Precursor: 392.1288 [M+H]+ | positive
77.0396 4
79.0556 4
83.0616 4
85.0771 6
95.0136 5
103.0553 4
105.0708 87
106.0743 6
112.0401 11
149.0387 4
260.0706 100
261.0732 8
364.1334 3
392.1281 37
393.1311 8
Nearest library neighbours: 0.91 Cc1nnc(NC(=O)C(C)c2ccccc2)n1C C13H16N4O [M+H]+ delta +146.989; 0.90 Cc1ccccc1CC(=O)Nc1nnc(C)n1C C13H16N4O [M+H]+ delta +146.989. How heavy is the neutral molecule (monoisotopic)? 391.1202. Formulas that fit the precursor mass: C11H21N9O3S2 (+1.7 ppm), C18H21N3O5S (+3.4 ppm), C17H22N5O2PS (-4.2 ppm), C10H24Cl2FN9S (-5.4 ppm), C15H29Cl2FNO3P (-7.9 ppm); 132 CHNOPSFCl formulas within 10 ppm. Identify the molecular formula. C18H21N3O5S. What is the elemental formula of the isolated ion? C18H22N3O5S+. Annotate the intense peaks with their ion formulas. 112.0401 C5H6NO2+; 105.0708 C8H9+; 95.0136 C5H3O2+; 85.0771 C4H9N2+; 79.0556 C6H7+. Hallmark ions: 77.0396 = phenyl. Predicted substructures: amide; sulfonamide; benzene ring; piperazine; furan. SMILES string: C(=O)(Cc1ccc(C)cc1)N1CCN(S(=O)(=O)c2ccc(C(N)=O)o2)CC1. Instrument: Bruker timsTOF Pro 2. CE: stepped 20/40/60 eV.
